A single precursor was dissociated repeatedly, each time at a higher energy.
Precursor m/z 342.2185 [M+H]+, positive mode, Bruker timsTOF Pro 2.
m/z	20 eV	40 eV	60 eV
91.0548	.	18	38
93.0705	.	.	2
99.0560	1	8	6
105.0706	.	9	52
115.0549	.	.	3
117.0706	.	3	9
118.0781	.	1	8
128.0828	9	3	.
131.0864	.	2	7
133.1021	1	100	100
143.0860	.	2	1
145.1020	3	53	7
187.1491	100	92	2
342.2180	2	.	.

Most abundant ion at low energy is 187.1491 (C14H19+); at high energy it is 133.1021 (C10H13+).
{"fragments": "187.1491 C14H19+; 145.1020 C11H13+; 133.1021 C10H13+; 105.0706 C8H9+; 91.0548 C7H7+", "formula": "C20H27N3O2", "smiles": "CCc1nnc(CNC(=O)C2(c3ccc(C(C)C)cc3)CCCC2)o1"}
